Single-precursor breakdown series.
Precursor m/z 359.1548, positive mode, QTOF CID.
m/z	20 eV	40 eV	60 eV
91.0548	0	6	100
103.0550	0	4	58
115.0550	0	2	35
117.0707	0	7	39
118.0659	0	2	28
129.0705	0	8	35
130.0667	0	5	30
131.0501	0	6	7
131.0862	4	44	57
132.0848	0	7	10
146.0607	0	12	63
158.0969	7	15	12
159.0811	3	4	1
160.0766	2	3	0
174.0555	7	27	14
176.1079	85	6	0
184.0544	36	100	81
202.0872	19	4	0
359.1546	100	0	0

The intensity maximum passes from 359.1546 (C18H23N4O2S+) at low energy to 91.0548 (C7H7+) at high energy.
ADDUCT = [M+H]+
FRAGMENTS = 202.0872 C12H12NO2+; 184.0544 C7H10N3OS+; 176.1079 C11H14NO+; 174.0555 C10H8NO2+; 158.0969 C11H12N+; 146.0607 C9H8NO+; 131.0862 C10H11+; 130.0667 C9H8N+
FORMULA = C18H22N4O2S
SMILES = CCCCc1nnc(NC(=O)N2CCC3(C2)OCc2ccccc23)s1
